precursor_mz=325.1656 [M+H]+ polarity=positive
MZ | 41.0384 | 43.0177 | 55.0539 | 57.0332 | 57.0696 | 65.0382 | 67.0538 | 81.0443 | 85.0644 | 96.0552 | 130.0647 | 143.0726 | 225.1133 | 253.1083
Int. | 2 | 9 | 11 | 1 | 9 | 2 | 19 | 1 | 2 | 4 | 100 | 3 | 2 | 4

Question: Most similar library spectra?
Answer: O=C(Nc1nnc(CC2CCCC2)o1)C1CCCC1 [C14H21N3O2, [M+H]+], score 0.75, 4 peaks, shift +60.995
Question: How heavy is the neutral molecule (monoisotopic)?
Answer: 324.1586
Question: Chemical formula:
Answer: C18H20N4O2
Question: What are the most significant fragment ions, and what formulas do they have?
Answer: 253.1083 C14H13N4O+; 130.0647 C9H8N+; 96.0552 C4H6N3+; 67.0538 C5H7+; 57.0696 C4H9+; 55.0539 C4H7+; 43.0177 C2H3O+
Question: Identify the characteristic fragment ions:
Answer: 57.0696 = butyl cation
Question: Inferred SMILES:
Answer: O=C(Cn1ccc2ccccc21)Nc1cnn(C2CCOCC2)c1
Question: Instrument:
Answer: Orbitrap ID-X
Question: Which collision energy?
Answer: NCE 60%
